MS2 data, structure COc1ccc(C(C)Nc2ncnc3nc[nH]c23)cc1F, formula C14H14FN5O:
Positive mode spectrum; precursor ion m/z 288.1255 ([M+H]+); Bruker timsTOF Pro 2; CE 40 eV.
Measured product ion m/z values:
minor	137.0394, 133.0651, 125.0399, 118.0415, 109.0451, 105.0698, 77.0386
intermediate	123.0609, 121.0452, 119.0355, 103.0547
dominant	153.0714, 138.0482, 136.0622
